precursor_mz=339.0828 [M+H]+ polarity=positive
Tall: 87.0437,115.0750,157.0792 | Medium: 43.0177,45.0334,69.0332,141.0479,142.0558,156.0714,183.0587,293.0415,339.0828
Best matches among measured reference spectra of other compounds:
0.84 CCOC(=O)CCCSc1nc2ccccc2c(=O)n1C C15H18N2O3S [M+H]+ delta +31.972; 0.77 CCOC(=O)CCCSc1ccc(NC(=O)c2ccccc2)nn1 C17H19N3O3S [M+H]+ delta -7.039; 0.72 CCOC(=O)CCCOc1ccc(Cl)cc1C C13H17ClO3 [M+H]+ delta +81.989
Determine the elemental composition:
C15H18N2O3S2
Proposed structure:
CCOC(=O)CCCSc1nc2sc3c(c2c(=O)[nH]1)CCC3
MS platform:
Orbitrap ID-X, MSn scans merged into one pseudo-MS2
Collision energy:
merged NCE 20/30/40/45/60
